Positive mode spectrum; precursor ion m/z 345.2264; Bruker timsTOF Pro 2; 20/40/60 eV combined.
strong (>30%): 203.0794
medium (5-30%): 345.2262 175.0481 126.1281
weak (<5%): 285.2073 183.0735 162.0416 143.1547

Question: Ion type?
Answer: [M+H]+
Question: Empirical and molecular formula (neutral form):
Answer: C17H27F3N4
Question: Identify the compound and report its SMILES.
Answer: CN1CCC(C)(CNCc2c(C(F)(F)F)nc3n2CCCC3)CC1
